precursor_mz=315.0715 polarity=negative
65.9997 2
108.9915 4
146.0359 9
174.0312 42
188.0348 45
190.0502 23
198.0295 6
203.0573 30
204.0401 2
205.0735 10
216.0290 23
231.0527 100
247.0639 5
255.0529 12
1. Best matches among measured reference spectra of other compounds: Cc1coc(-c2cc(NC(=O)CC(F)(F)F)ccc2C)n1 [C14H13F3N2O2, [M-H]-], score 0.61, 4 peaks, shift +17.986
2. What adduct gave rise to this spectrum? [M-H]-
3. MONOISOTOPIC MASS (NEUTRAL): 316.0783
4. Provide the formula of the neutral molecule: C12H11F3N4O3
5. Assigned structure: Cn1c(=O)c2cc(NC(=O)CC(F)(F)F)cnc2n(C)c1=O
6. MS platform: Bruker timsTOF Pro 2
7. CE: 40 eV
8. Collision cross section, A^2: 165.7
